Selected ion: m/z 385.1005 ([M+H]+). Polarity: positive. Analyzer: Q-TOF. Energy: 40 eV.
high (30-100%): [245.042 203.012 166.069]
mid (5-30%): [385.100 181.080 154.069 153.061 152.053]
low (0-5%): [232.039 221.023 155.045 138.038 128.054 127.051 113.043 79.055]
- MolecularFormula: C15H20N4O4S2
- Propose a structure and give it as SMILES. Cn1cc(S(=O)(=O)NCCc2nc3c(s2)CCCC3)c(=O)n(C)c1=O
